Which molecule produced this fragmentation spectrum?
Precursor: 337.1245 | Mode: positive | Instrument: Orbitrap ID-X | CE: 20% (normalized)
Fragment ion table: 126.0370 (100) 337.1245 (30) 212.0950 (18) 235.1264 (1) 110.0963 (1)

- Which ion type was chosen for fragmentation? [M+H]+
- Composition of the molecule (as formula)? C16H21ClN4S
- Putative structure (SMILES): Cc1nc(C)c(CN2C3CCC2CC(n2cc(Cl)cn2)C3)s1
